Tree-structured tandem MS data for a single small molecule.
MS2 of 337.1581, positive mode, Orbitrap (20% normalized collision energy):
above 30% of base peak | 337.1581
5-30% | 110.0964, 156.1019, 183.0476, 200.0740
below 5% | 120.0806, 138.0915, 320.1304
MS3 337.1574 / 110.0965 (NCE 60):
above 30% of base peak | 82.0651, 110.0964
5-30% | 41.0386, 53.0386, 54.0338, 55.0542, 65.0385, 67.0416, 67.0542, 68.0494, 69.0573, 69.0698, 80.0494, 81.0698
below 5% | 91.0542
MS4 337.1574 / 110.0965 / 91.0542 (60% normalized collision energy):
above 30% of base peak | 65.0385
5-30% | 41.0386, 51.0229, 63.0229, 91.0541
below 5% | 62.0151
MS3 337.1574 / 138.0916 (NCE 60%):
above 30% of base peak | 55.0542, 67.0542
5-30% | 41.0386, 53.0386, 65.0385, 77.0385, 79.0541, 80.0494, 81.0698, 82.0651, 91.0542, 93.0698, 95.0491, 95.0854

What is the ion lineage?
C17H25N2O3S+, minus C10H13NO3S gives C7H12N+, minus H5N gives C7H7+
C17H25N2O3S+, minus C9H13NO2S gives C8H12NO+
1. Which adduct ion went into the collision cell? [M+H]+
2. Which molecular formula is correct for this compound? C17H24N2O3S
3. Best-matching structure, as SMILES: CS(=O)(=O)c1ccccc1CCNC(=O)C12CCCC1NCC2
